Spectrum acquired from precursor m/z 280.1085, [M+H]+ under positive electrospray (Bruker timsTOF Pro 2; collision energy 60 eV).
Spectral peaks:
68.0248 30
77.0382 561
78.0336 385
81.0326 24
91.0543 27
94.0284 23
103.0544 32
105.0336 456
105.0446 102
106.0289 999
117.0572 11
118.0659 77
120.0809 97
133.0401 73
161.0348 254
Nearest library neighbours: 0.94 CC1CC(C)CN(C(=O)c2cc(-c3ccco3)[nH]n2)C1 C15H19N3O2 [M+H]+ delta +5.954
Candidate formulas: C9H13N9S (-0.9 ppm), C16H13N3O2 (+1.6 ppm), C10H19Cl2N5 (-1.9 ppm), C13H14FN3O3 (-2.5 ppm), C13H17ClF3N (+3.8 ppm); 24 CHNOPSFCl formulas within 10 ppm
State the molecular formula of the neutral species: C16H13N3O2
Can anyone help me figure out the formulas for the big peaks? 161.0348 C8H5N2O2+, 133.0401 C7H5N2O+, 120.0809 C8H10N+, 118.0659 C8H8N+, 105.0446 C6H5N2+, 103.0544 C8H7+, 77.0382 C6H5+
Give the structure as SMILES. c1c(C(=O)N2CCc3ccccc32)n[nH]c1-c1ccco1
Which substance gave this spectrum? 1-[5-(furan-2-yl)-1H-pyrazole-3-carbonyl]-2,3-dihydro-1H-indole
